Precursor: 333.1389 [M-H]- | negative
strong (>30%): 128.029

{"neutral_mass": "334.1463", "candidate_formulas": "C16H22N4O2S (-0.5 ppm), C14H16F2N8 (-1.3 ppm), C17H28Cl2O2 (-1.4 ppm), C11H25F2N2O5P (-2.2 ppm); 51 CHNOPSFCl formulas within 10 ppm", "formula": "C16H22N4O2S", "smiles": "n1nc(NC(=O)NC(c2ccccc2)C(C)(C)CO)sc1CC", "instrument": "Bruker timsTOF Pro 2", "collision_energy": "20 eV", "ccs": "206.9"}
